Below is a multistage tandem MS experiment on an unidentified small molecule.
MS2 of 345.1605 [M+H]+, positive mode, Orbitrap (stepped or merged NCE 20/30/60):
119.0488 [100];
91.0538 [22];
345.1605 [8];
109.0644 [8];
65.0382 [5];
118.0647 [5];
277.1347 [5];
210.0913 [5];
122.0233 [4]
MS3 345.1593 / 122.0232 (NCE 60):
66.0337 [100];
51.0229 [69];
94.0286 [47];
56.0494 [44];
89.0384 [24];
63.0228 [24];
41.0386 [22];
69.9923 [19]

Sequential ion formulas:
C22H21N2O2+, minus C16H17N gives C6H4NO2+
Formula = C22H20N2O2
Smiles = Cc1ccc(C2=NN(C(=O)c3ccccc3C)C(c3ccco3)C2)cc1
